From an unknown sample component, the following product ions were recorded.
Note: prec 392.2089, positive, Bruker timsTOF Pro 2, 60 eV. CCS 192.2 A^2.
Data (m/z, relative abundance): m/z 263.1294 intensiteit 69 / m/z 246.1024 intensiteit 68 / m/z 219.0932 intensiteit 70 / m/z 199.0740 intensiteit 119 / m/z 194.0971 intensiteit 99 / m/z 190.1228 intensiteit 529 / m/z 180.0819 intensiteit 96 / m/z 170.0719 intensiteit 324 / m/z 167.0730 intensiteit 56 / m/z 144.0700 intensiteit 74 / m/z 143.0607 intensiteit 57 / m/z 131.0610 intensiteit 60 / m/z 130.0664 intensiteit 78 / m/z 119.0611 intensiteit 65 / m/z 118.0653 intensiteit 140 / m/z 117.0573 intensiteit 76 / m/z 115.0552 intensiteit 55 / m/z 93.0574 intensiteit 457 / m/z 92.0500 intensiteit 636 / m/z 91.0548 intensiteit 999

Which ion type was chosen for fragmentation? [M+H]+. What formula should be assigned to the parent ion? C22H26N5O2+. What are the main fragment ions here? 190.1228 C12H16NO+; 180.0819 C13H10N+; 170.0719 C10H8N3+; 130.0664 C9H8N+; 118.0653 C8H8N+; 93.0574 C6H7N+; 92.0500 C6H6N+; 91.0548 C7H7+. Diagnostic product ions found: 91.0548 = benzyl/tropylium. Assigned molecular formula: C22H25N5O2. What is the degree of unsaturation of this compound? 13. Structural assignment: O=C(Nc1cnn(Cc2ccccn2)c1)C(c1ccccc1)N1CCC(O)CC1.
